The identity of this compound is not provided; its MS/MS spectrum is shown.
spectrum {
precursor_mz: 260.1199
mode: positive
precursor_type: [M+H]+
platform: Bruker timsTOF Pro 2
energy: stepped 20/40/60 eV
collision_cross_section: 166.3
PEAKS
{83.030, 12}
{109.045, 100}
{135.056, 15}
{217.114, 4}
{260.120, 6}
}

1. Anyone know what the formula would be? C14H14FN3O
2. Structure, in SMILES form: O=C(NCc1ccc(F)cc1)c1cn(C2CC2)cn1
